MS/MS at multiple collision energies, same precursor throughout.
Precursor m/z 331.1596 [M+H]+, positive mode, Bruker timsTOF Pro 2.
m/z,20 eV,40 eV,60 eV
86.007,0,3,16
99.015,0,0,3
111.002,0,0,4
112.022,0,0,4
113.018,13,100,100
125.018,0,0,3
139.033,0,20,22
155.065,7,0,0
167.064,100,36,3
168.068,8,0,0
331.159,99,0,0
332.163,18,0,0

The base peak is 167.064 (C8H11N2S+) when the collision energy is low and 113.018 (C4H5N2S+) when it is high.
Major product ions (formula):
167.064 C8H11N2S+, 139.033 C6H7N2S+, 113.018 C4H5N2S+, 86.007 C3H4NS+
Formula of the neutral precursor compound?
C17H22N4OS
Assigned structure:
CNC(=O)Cc1ccc(NC2CCN(c3nccs3)CC2)cc1
